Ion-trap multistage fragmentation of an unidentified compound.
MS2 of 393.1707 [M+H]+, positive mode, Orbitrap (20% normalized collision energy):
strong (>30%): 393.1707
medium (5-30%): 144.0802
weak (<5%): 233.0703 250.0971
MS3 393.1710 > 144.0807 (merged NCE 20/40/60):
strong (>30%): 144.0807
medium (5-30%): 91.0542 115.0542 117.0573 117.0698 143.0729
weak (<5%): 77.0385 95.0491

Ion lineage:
C25H21N4O+ -(C15H11N3O)-> C10H10N+
- Composition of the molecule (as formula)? C25H20N4O
- Likely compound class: Organoheterocyclic compounds > Quinolines and derivatives > Quinoline carboxamides
- What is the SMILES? O=C(NCCc1c[nH]c2ccccc12)c1cc(-c2cccnc2)nc2ccccc12
